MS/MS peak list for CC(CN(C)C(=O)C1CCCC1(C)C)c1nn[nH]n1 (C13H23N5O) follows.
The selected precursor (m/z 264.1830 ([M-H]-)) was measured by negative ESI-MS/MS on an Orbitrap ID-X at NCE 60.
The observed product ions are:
42.0093 100%, 140.0935 8%, 154.1231 39%
